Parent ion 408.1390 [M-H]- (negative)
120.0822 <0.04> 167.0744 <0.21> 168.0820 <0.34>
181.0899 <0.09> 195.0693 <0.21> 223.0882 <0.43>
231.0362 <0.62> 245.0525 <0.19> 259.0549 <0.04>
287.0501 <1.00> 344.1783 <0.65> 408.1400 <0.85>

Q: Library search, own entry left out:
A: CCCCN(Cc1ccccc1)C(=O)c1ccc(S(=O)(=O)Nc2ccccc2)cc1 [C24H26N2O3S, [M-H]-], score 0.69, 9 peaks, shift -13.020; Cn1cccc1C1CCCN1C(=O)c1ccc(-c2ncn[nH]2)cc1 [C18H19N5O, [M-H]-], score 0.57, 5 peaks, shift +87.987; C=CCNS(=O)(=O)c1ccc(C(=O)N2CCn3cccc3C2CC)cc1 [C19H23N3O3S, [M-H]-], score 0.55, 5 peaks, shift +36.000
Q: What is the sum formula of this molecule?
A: C22H23N3O3S
Q: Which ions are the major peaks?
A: 259.0549 C13H11N2O2S-; 231.0362 C12H9NO2S-; 120.0822 C8H10N-
Q: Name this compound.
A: N-[2-methyl-2-(pyridin-4-yl)propyl]-4-(phenylsulfamoyl)benzamide
Q: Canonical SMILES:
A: CC(C)(CNC(=O)c1ccc(S(=O)(=O)Nc2ccccc2)cc1)c1ccncc1
Q: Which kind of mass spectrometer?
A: Bruker timsTOF Pro 2
Q: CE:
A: 40 eV
Q: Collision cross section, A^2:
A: 208.7
